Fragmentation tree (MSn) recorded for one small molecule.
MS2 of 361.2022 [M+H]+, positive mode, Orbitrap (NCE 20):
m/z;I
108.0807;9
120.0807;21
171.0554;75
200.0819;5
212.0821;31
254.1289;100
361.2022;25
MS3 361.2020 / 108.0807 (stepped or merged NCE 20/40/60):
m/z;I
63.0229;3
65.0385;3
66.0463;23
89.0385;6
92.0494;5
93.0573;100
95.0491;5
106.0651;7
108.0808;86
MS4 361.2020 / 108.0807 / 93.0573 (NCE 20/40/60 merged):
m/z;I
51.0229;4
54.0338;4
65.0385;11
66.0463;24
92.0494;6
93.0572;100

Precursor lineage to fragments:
C22H25N4O+, minus C15H15N3O gives C7H10N+, minus CH3 gives C6H7N+
{"formula": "C22H24N4O", "name": "N-methyl-N-phenyl-1-(1-phenyl-1H-pyrazole-5-carbonyl)piperidin-4-amine", "smiles": "CN(c1ccccc1)C1CCN(C(=O)c2ccnn2-c2ccccc2)CC1"}
